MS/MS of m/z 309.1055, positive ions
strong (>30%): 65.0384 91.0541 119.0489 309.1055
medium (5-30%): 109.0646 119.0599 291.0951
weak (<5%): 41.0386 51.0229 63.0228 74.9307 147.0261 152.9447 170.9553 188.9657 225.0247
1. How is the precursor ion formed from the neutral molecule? [M+H]+
2. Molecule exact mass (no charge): 308.0983
3. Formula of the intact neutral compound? C18H16N2OS
4. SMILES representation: Cc1ccc(C(=O)Nc2ncc(Cc3ccccc3)s2)cc1
5. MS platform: Orbitrap ID-X, MSn scans merged into one pseudo-MS2
6. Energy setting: NCE 20/30/40/60 merged
